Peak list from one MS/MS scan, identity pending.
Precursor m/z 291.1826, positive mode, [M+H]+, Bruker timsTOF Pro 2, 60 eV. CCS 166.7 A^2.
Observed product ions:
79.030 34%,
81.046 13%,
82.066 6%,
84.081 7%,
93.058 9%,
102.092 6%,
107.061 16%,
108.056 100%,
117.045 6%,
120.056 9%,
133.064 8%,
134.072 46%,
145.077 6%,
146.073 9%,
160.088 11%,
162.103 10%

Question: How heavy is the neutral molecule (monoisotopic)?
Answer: 290.1743
Question: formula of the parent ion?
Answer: C15H23N4O2+
Question: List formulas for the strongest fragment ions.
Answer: 162.103 C9H12N3+; 160.088 C9H10N3+; 134.072 C7H8N3+; 120.056 C6H6N3+; 108.056 C5H6N3+; 107.061 C6H7N2+; 81.046 C4H5N2+; 79.030 C4H3N2+
Question: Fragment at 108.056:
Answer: C5H6N3+
Question: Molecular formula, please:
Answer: C15H22N4O2
Question: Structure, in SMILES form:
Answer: O=C(C1CCN(c2cnccn2)CC1)N1CCCC1CO
